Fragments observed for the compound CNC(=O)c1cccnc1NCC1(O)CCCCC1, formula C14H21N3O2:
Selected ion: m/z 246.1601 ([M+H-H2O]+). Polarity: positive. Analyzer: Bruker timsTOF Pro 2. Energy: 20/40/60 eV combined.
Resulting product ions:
78.034 = 0.07
93.045 = 0.13
95.086 = 0.10
106.029 = 0.08
121.040 = 0.27
133.040 = 0.14
135.056 = 0.07
152.082 = 0.09
159.056 = 0.06
164.082 = 0.06
215.118 = 0.14
246.161 = 1.00
